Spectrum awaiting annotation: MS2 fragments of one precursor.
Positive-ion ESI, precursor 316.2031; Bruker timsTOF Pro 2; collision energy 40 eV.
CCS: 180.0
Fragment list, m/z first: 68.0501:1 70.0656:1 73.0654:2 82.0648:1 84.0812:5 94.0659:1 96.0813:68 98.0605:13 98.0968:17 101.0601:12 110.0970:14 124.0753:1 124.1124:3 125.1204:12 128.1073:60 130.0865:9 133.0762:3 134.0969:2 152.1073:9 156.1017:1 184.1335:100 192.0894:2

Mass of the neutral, [M+H]+ basis: 316.2031 - 1.0073 = 315.1958 Da
Mass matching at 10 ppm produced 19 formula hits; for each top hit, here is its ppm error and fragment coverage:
C15H26FN3O3 0.0 ppm, 96%
C16H30NO3P -1.6 ppm, 96%
C18H25N3O2 +3.6 ppm, 98%
Consensus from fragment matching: C18H25N3O2 (+3.6 ppm error, RDBE 8).
Which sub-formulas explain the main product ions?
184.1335 C10H18NO2+, loss of C8H8N2
128.1073 C7H14NO+, loss of C11H12N2O
110.0970 C7H12N+, loss of C11H14N2O2
98.0968 C6H12N+, loss of C12H14N2O2
96.0813 C6H10N+, loss of C12H16N2O2
Pieces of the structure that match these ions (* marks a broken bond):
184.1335 *C1CCN(CC(C)C(=O)OC)CC1
98.0968 *CN1CCC(*)CC1
96.0813 *CN1CCC(*)CC1
On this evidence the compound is methyl 2-methyl-3-[4-(2-methyl-1H-1,3-benzodiazol-1-yl)piperidin-1-yl]propanoate (C18H25N3O2), SMILES COC(=O)C(C)CN1CCC(n2c(C)nc3ccccc32)CC1.
